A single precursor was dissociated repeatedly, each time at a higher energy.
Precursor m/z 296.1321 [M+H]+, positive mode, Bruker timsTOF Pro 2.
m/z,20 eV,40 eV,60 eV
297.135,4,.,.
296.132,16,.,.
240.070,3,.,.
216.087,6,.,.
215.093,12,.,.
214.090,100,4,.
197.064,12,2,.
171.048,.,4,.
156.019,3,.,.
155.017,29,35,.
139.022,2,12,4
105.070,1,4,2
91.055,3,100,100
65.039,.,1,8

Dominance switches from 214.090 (C10H16NO2S+) to 91.055 (C7H7+) across the collision energy range.
1. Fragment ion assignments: 214.090 C10H16NO2S+; 197.064 C10H13O2S+; 155.017 C7H7O2S+; 139.022 C7H7OS+; 91.055 C7H7+
2. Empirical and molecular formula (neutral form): C15H21NO3S
3. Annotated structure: Cc1ccc(S(=O)(=O)CC(C)NC(=O)CC2CC2)cc1
4. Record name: 2-cyclopropyl-N-[1-(4-methylbenzenesulfonyl)propan-2-yl]acetamide
